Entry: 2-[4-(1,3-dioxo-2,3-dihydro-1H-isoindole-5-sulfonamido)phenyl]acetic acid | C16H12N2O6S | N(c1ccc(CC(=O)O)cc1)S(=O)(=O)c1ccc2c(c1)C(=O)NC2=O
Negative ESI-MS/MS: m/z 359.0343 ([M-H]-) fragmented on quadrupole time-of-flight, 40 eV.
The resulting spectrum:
strong (>30%): 251.0821 295.0720 250.0741 237.0661 160.0277 146.0247
medium (5-30%): 162.0195 224.0710 249.0675 359.0353 78.0345 235.0512 159.0195 207.0923 150.0558
weak (<5%): 172.0399 149.0486 248.0589 133.0176 301.0294
Ion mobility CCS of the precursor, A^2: 180.7
